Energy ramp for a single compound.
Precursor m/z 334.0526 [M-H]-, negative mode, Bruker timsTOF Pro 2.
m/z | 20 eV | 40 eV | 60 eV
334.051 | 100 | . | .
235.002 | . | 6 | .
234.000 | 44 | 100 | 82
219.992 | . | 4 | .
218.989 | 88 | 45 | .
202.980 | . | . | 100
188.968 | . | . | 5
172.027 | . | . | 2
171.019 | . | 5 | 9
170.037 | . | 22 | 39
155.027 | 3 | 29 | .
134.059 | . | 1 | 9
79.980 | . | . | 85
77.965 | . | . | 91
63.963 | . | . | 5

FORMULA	C13H18ClNO5S
NAME	2-[3-chloro-5-(methoxymethyl)benzenesulfonamido]-3-methylbutanoic acid
SMILES	COCc1cc(Cl)cc(S(=O)(=O)NC(C(=O)O)C(C)C)c1
